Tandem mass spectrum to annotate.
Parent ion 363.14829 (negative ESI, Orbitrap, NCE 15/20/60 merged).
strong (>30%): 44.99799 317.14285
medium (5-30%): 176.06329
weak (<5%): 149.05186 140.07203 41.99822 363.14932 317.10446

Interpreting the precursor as [M+HCOO]- gives M = 363.14829 - 44.9982, i.e. 318.1501 Da.
Accurate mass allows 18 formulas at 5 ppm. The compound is C16H19FN4O2 (+2.8 ppm, 9 rings plus double bonds).
Assign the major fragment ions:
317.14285 C16H18FN4O2-, loss of formic acid from the adduct (CH2O2)
176.06329 C9H7FN3-, loss of C8H13NO4
140.07203 C7H10NO2-, loss of C10H10FN3O2
41.99822 CNO-, loss of C16H20FN3O3; cyanate
Result: 3-[1-(2-fluorophenyl)-1H-pyrazol-4-yl]-1-[(1r,4r)-4-hydroxycyclohexyl]urea | C16H19FN4O2 | O=C(Nc1cnn(-c2ccccc2F)c1)NC1CCC(O)CC1
